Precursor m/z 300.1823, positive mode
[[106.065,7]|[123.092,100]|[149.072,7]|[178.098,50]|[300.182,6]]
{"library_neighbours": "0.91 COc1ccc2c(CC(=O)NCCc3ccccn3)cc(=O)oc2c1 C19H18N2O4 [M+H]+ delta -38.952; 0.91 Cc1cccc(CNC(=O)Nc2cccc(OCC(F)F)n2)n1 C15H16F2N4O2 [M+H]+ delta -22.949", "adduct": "[M+H]+", "formula": "C16H21N5O", "fragments": "178.098 C9H12N3O+, 149.072 C8H9N2O+, 123.092 C7H11N2+", "smiles": "Cc1cccc(CNC(=O)Nc2cnc(C(C)(C)C)nc2)n1", "instrument": "Bruker timsTOF Pro 2", "collision_energy": "20 eV", "ccs": "182.4"}
